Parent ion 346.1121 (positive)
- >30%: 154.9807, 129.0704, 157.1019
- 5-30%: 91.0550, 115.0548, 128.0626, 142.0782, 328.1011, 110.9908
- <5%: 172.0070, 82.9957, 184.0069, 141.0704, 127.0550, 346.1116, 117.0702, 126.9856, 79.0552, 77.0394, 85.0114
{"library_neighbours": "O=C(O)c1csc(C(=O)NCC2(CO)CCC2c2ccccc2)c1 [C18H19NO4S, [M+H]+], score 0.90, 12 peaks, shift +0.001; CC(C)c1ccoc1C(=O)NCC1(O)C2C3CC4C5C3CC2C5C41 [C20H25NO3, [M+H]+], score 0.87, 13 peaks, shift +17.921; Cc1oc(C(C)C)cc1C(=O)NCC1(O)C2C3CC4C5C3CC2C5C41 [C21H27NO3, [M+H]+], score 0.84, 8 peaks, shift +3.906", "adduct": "[M+H]+", "neutral_mass": "345.1035", "candidate_formulas": "C11H16F5N5S (+0.5 ppm), C16H22ClFNO2P (-3.6 ppm), C18H19NO4S (+3.9 ppm); 71 CHNOPSFCl formulas within 10 ppm", "formula": "C18H19NO4S", "precursor_ion": "C18H20NO4S+", "fragments": "157.1019 C12H13+; 154.9807 C6H3O3S+; 129.0704 C10H9+; 115.0548 C9H7+; 91.0550 C7H7+", "smiles": "O=C(NCC1(CO)CCC1c1ccccc1)c1csc(C(=O)O)c1", "instrument": "Bruker timsTOF Pro 2", "collision_energy": "stepped 20/40/60 eV", "ccs": "183.8"}
